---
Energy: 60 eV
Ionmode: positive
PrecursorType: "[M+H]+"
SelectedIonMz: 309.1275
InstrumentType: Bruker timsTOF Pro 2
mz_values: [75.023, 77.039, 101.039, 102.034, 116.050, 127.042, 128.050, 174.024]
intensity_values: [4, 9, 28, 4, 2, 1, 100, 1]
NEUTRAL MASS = 308.1195
PRECURSOR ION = C15H21N2O3S+
FORMULA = C15H20N2O3S
GROUPS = alcohol, sulfonamide, benzene ring, pyridine
SMILES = CC(C)CC(CO)NS(=O)(=O)c1cccc2cccnc12
